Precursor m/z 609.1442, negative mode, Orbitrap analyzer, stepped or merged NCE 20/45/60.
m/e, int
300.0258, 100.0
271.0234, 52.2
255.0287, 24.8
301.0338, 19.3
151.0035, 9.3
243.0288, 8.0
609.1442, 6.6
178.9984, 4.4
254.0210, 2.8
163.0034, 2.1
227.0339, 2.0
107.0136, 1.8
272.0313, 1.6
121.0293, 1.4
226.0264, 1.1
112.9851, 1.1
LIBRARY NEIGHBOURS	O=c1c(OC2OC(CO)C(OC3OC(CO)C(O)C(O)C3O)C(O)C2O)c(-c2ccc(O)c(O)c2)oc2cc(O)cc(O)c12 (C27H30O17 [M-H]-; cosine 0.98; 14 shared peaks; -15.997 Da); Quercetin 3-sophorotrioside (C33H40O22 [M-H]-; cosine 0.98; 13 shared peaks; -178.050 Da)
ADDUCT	[M-H]-
CANDIDATE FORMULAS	C37H26ClF3O3 (-1.3 ppm), C20H30ClF3N4O12 (+2.3 ppm), C27H30O16 (-3.1 ppm), C23H37ClF2O10S2 (+4.9 ppm), C28H25F3N8OS2 (-4.9 ppm); 510 CHNOPSFCl formulas within 5 ppm
FORMULA	C27H30O16
CLASS	Flavonoid glycosides
NP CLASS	Shikimates and Phenylpropanoids / Flavonoids / Flavonols
SMILES	CC1OC(OCC2OC(Oc3c(-c4ccc(O)c(O)c4)oc4cc(O)cc(O)c4c3=O)C(O)C(O)C2O)C(O)C(O)C1O
REPORTED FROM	Hypericum perforatum, Styphnolobium japonicum, among others
